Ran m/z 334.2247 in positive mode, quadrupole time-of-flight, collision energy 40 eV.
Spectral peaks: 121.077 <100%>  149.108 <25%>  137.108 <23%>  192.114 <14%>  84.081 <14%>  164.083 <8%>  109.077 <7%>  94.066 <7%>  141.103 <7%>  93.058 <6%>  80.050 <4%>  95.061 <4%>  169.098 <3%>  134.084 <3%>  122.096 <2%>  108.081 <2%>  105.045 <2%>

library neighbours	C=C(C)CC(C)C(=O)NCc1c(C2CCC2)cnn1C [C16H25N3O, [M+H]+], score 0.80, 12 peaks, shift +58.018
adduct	[M+H]+
formula	C17H27N5O2
precursor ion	C17H28N5O2+
smiles	C1(C)(C(=O)NC)CCN(C(=O)NCc2c(C3CCC3)cnn2C)C1
